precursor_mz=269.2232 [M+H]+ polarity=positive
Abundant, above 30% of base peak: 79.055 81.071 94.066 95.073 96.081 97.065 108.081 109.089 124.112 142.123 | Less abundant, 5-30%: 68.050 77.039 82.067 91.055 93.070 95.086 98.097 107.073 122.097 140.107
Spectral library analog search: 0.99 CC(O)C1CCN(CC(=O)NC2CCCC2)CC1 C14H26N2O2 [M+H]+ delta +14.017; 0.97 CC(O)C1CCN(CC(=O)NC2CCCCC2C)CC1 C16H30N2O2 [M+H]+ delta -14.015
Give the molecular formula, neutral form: C15H28N2O2
Give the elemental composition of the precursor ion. C15H29N2O2+
Give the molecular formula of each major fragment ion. 142.123 C8H16NO+, 124.112 C8H14N+, 97.065 C6H9O+, 81.071 C6H9+, 79.055 C6H7+
Structure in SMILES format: C1CCCCCN1C(=O)CN1CCC(C(C)O)CC1
Instrument: Bruker timsTOF Pro 2
CE: 60 eV
CCS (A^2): 168.5
